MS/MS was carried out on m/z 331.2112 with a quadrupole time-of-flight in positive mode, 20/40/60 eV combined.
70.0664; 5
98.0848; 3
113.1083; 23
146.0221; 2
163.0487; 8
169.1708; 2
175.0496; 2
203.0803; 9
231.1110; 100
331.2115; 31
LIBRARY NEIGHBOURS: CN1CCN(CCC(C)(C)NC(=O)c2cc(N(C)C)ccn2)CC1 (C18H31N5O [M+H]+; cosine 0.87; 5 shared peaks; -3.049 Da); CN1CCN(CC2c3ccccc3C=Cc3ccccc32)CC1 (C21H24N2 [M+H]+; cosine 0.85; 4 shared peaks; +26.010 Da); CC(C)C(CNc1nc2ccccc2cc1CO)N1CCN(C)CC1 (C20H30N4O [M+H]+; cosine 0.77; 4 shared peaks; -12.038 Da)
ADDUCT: [M+H]+
FORMULA: C16H25F3N4
PRECURSOR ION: C16H26F3N4+
FRAGMENTS: 231.1110 C11H14F3N2+, 203.0803 C9H10F3N2+, 163.0487 C6H6F3N2+, 113.1083 C6H13N2+, 98.0848 C5H10N2+, 70.0664 C4H8N+
SMILES: CN1CCN(CCC(C)(C)Nc2ccc(C(F)(F)F)cn2)CC1
NAME: N-[2-methyl-4-(4-methylpiperazin-1-yl)butan-2-yl]-5-(trifluoromethyl)pyridin-2-amine
